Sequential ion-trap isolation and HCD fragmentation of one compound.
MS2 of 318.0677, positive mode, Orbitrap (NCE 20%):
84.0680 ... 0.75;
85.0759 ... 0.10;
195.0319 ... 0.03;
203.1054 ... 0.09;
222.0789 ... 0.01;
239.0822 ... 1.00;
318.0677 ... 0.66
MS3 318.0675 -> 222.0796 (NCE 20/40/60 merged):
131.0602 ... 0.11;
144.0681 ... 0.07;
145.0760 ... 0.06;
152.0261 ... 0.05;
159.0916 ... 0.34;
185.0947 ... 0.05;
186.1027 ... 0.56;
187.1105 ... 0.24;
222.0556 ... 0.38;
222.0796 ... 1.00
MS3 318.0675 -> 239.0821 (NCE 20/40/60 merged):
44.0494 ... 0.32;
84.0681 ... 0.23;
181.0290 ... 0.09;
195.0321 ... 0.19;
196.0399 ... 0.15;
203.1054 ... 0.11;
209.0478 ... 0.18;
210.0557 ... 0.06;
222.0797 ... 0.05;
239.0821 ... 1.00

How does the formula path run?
C12H17ClN3O3S+ -(CH4O3S)-> C11H13ClN3+
C12H17ClN3O3S+ -(CH3O2S)-> C11H14ClN3O+
1. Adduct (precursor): [M+H]+
2. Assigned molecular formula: C12H16ClN3O3S
3. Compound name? Dabuzalgron
4. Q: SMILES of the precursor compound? Cc1c(OCC2=NCCN2)ccc(Cl)c1NS(C)(=O)=O
